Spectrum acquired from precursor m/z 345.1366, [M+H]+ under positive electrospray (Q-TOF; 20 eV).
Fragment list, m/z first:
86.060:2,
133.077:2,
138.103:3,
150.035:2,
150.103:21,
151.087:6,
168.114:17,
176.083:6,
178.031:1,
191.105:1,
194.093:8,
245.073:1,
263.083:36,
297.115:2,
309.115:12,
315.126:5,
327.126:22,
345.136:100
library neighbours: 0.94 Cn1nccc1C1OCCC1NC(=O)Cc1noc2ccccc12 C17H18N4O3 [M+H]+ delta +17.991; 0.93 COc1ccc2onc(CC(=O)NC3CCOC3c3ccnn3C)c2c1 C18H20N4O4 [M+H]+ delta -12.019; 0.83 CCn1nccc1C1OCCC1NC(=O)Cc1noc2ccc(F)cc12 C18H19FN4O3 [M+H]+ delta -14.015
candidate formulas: C17H17FN4O3 (+2.5 ppm), C13H25FO7S (-3.4 ppm), C20H16N4O2 (+5.8 ppm), C10H14F2N10O2 (+7.0 ppm); 71 CHNOPSFCl formulas within 10 ppm
formula: C17H17FN4O3
rdbe: 11
smiles: Cn1nccc1C1OCCC1NC(=O)Cc1noc2ccc(F)cc12
